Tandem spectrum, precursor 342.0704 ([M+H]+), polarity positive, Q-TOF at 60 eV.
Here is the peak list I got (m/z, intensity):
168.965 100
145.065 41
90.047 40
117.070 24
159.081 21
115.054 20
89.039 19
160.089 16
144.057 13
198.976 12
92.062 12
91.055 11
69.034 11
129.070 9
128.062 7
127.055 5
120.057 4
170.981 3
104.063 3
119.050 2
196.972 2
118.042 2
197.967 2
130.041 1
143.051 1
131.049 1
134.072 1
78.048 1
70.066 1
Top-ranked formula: C15H20BrNO3. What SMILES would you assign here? COc1ccc(Br)cc1CC(CO)CNC(=O)C1CC1.
